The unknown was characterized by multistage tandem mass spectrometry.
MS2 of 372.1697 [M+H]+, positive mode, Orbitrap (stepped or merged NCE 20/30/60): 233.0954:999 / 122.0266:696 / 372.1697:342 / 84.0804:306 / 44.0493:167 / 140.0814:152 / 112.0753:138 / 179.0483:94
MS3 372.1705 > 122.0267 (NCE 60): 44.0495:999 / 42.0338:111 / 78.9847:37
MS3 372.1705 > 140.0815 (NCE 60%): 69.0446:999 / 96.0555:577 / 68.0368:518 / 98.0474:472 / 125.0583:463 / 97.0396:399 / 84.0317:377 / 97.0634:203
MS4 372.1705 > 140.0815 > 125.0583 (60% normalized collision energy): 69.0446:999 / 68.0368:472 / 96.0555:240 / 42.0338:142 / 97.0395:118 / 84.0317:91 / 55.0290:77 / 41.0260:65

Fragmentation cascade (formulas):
C15H26N5O4S+ -(C12H18N4O2)-> C3H8NO2S+
C15H26N5O4S+ -(C9H16N2O3S)-> C6H10N3O+ -(CH3)-> C5H7N3O+
Formula: C15H25N5O4S
Smiles: CN(C)c1nccnc1OC1CCCN(C(=O)CN(C)S(C)(=O)=O)C1
